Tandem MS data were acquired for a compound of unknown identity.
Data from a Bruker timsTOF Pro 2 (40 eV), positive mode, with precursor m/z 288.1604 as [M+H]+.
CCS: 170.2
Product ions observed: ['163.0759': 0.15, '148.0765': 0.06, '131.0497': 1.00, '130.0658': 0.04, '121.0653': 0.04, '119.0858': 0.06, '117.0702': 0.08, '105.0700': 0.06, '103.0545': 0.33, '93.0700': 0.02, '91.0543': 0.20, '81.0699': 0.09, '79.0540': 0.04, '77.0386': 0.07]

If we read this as [M+H]+, the neutral should be 288.1604 - 1.0073 = 287.1531 Da.
How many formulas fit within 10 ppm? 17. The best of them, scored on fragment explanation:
C10H21N7OS +1.0 ppm, 47%
C8H23FN5O3P +3.0 ppm, 62%
C17H21NO3 +3.4 ppm, 100%
C11H22N5O2P +7.0 ppm, 53%
C10H18FN7O2 +8.8 ppm, 53%
Since C17H21NO3 explains more fragment intensity than any rival, it was chosen (+3.4 ppm, RDBE 8).
So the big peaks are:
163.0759 C10H11O2+, loss of C7H11NO
131.0497 C9H7O+, loss of C8H15NO2
117.0702 C9H9+, loss of C8H13NO3
103.0545 C8H7+, loss of C9H15NO3
91.0543 C7H7+, loss of C10H15NO3; benzyl/tropylium
81.0699 C6H9+, loss of C11H13NO3
77.0386 C6H5+, loss of C11H17NO3; phenyl
Substructure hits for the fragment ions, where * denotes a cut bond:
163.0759 *CCc1ccc(C(=O)OC)cc1
131.0497 *CCc1ccc(C(*)=O)cc1
103.0545 *CCc1ccc(*)cc1
91.0543 *Cc1ccc(*)cc1
The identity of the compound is C1=CCCC(C(=O)NCCc2ccc(C(=O)OC)cc2)C1, formula C17H21NO3.
